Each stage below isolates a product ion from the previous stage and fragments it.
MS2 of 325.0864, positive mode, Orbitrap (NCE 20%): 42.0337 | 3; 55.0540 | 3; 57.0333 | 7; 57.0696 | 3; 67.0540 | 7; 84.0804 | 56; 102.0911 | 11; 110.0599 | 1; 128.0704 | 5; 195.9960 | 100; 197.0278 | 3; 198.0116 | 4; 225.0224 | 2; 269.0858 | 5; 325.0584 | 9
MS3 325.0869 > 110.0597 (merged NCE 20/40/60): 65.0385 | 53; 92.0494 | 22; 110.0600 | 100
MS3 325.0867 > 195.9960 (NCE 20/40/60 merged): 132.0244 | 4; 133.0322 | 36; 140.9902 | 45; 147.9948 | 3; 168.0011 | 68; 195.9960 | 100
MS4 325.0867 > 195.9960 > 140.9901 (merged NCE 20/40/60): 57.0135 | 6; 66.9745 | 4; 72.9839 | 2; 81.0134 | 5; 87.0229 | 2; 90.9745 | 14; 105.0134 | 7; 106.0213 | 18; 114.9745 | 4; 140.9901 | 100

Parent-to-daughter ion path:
C14H15ClFN4O2+ -(C8H7ClFN3O)-> C6H8NO+
Adduct	[M+H]+
Formula	C14H14ClFN4O2
Smiles	n1nc(C(=O)N2CC(O)(CC)C2)cn1-c1cccc(Cl)c1F
